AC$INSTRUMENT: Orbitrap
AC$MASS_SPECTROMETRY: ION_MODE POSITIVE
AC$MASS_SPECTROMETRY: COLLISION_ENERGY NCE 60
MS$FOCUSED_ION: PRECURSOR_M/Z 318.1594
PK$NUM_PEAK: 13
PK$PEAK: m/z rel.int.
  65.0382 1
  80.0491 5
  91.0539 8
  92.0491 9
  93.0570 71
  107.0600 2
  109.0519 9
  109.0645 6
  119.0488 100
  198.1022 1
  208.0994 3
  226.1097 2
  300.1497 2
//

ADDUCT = [M+H]+
NEUTRAL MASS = 317.1528
FORMULA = C20H19N3O
SMILES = Cc1cccc(C(=O)Nc2ccc(NCc3cccnc3)cc2)c1
